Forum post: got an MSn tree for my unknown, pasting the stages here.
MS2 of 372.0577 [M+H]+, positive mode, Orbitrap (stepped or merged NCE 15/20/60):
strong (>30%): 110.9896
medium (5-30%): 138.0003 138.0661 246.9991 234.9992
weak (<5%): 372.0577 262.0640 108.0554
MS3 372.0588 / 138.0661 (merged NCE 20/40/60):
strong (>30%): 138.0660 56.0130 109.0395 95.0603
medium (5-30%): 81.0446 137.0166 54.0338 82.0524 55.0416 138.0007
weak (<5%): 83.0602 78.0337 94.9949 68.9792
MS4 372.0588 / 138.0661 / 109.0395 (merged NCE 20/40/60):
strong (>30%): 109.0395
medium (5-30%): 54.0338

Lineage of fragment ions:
C16H14N5O2S2+, minus C10H6N2OS2 gives C6H8N3O+, minus CH3N gives C5H5N2O+
Formula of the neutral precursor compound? C16H13N5O2S2
Give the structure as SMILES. Cn1nccc1C(=O)NCc1ccc(-c2nc(-c3cccs3)no2)s1
Annotated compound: 1-METHYL-N-({5-[3-(THIOPHEN-2-YL)-1,2,4-OXADIAZOL-5-YL]THIOPHEN-2-YL}METHYL)-1H-PYRAZOLE-5-CARBOXAMIDE
